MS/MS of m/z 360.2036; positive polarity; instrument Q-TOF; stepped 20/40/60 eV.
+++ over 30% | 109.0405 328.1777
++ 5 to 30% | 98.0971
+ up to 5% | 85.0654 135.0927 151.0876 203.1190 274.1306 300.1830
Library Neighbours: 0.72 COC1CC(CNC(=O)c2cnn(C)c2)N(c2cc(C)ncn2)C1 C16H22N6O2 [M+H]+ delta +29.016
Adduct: [M+H]+
Formula: C18H25N5O3
Fragments: 328.1777 C17H22N5O2+, 109.0405 C5H5N2O+, 98.0971 C6H12N+
Neutral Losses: CH4O (methanol) to 328.1777
Name: 2-cyclopropyl-2-methoxy-1-{2-[5-(1-methyl-1H-pyrazol-4-yl)-1,2,4-oxadiazol-3-yl]azepan-1-yl}ethan-1-one
Smiles: COC(C(=O)N1CCCCCC1c1noc(-c2cnn(C)c2)n1)C1CC1
